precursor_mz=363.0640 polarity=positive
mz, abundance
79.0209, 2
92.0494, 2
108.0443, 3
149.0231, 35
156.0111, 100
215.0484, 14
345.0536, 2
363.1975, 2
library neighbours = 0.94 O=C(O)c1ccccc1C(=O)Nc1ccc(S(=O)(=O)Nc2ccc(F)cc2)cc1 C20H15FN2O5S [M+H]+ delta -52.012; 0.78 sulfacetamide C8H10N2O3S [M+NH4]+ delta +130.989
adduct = [M+H]+
neutral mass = 362.0573
formula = C16H14N2O6S
fragments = 215.0484 C8H11N2O3S+, 156.0111 C6H6NO2S+, 149.0231 C8H5O3+
rdbe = 11
name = Phthalylsulfacetamide
smiles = S(=O)(=O)(NC(C)=O)c1ccc(NC(=O)c2ccccc2C(=O)O)cc1
instrument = Orbitrap ID-X
collision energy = NCE 20
